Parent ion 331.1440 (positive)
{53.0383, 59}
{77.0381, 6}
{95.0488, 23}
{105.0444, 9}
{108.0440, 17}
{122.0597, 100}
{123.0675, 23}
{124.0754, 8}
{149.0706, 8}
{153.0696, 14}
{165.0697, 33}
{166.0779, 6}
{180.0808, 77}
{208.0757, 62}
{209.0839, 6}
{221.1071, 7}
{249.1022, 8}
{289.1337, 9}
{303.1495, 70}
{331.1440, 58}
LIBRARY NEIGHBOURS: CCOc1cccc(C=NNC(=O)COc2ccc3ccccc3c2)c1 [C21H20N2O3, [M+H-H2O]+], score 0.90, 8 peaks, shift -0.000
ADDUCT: [M+H-H2O]+
CANDIDATE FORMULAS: C21H20N2O3 (-0.3 ppm), C18H24ClF3O (+1.5 ppm), C16H23F3N2OS (-3.0 ppm); 32 CHNOPSFCl formulas within 5 ppm
FORMULA: C21H20N2O3
NEUTRAL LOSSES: CO (carbon monoxide) to 303.1495
SMILES: O=C(NN=C(C)c1ccc(C)o1)C(O)(c1ccccc1)c1ccccc1
INSTRUMENT: Orbitrap ID-X
COLLISION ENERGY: merged NCE 20/30/60
